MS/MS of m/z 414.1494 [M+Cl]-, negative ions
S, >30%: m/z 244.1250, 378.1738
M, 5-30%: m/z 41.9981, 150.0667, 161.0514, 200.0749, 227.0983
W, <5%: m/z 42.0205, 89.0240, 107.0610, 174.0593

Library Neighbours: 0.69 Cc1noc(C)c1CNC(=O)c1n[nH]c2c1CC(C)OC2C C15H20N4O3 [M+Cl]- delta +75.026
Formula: C21H22FN5O
Neutral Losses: ClH (hydrogen chloride) to 378.1738
Diagnostic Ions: 41.9981 = cyanate
Smiles: O=C(CCc1cncnc1)N1CCCCC1c1ncc(-c2cccc(F)c2)[nH]1
Instrument: Orbitrap ID-X
Collision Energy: stepped or merged NCE 15/20/60
